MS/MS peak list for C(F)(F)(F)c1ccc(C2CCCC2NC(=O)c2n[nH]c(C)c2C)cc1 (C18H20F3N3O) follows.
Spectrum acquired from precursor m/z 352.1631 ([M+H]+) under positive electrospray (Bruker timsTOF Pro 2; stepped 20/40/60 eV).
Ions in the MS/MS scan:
Peak m/z: 109.0456; 123.0560; 140.0824; 159.0423; 193.0830; 213.0894; 352.1634
abundance: 24; 1000; 88; 266; 35; 80; 354
Collision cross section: 176.3
